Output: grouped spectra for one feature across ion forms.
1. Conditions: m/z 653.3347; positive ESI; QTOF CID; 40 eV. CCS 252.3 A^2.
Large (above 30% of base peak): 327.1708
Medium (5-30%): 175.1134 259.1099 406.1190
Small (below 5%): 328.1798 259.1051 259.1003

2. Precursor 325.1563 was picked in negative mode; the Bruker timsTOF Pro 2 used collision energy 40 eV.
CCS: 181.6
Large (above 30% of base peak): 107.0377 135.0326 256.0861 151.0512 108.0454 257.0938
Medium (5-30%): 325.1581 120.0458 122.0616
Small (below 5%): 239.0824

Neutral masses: 326.1637 from 653.3347 as [2M+H]+, 326.1636 from 325.1563 as [M-H]-.
Formula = C19H22N2O3
Fragments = from the [2M+H]+ precursor, 327.1708 C19H23N2O3+; 175.1134 C12H15O+
Smiles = Cc1cc(=O)c(C(=O)NCc2cccc(OC3CCCC3)c2)c[nH]1
Name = N-{[3-(cyclopentyloxy)phenyl]methyl}-6-methyl-4-oxo-1,4-dihydropyridine-3-carboxamide
